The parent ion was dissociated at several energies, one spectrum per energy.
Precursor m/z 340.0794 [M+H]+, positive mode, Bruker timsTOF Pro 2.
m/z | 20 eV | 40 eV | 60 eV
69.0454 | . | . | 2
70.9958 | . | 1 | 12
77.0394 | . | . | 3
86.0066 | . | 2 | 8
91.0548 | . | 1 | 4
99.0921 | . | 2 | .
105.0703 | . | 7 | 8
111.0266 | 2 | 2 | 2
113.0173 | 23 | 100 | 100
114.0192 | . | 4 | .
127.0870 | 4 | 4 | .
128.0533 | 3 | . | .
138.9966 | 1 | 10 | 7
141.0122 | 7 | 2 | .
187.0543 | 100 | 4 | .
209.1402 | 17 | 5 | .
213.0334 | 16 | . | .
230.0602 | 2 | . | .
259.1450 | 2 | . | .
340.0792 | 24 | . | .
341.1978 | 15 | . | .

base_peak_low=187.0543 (C7H11N2O2S+); base_peak_high=113.0173 (C4H5N2S+)
Fragment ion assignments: 213.0334 C8H9N2O3S+, 187.0543 C7H11N2O2S+, 113.0173 C4H5N2S+. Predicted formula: C14H17N3O3S2. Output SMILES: c1(NC(=O)NCCc2cccs2)nc(CC(=O)OCC)cs1.
